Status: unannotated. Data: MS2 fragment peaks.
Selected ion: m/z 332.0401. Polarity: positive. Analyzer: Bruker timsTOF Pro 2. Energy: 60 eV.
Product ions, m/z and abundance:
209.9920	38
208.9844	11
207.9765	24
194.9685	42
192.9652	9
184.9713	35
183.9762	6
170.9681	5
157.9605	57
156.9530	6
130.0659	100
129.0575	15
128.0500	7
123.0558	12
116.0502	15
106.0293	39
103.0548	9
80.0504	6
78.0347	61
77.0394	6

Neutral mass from [M+H]+: 332.0401 - 1.0073 = 331.0328 Da.
Allowing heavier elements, C15H14BrN3O fits at +2.4 ppm (RDBE 10).
Major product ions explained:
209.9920 C9H9BrN+, loss of C6H6N2O
207.9765 C9H7BrN+, loss of C6H8N2O
194.9685 C8H6BrN+, loss of C7H9N2O
184.9713 C6H6BrN2+, loss of C9H9NO
157.9605 C5H5BrN+, loss of C10H10N2O
130.0659 C9H8N+, loss of C6H7BrN2O
129.0575 C9H7N+, loss of C6H8BrN2O
106.0293 C6H4NO+, loss of C9H11BrN2
78.0347 C5H4N+, loss of C10H11BrN2O
Bond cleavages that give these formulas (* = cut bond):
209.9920 *C(c1cncc(Br)c1)C1CC1
207.9765 *C(c1cncc(Br)c1)C1CC1
184.9713 *NC(*)c1cncc(Br)c1
157.9605 *c1cncc(Br)c1
Conclusion: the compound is O=C(NC(c1cncc(Br)c1)C1CC1)c1ccncc1, formula C15H14BrN3O.
